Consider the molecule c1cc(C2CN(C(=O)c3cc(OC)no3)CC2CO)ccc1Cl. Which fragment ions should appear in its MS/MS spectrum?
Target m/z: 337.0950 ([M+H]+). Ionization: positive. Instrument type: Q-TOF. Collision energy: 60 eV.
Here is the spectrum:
ms2 = [(70.029,8),(83.001,13),(89.039,12),(99.000,5),(115.055,49),(116.062,29),(125.016,79),(126.019,100),(127.055,6),(128.062,13),(129.070,24),(130.078,19),(141.070,45),(142.078,34),(149.016,7),(162.023,8)]
Collision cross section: 181.3
